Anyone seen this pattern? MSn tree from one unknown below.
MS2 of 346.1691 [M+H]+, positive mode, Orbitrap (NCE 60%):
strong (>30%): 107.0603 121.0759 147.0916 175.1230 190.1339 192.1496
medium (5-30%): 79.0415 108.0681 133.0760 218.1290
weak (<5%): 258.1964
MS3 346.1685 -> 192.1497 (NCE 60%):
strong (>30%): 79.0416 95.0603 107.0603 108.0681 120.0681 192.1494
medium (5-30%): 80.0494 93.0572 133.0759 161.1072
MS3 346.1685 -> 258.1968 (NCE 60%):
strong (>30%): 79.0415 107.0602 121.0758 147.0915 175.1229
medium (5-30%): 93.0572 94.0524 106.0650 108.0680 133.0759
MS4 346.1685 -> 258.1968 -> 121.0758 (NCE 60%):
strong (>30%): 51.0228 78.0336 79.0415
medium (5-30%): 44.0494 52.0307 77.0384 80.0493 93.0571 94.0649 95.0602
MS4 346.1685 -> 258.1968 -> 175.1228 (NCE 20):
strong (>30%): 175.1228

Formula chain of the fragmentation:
C17H24N5OS+ -(C6H6N2OS)-> C11H18N3+
{"formula": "C17H23N5OS", "smiles": "CCCc1nnsc1C(=O)NCC1CCN(c2ccncc2)CC1"}
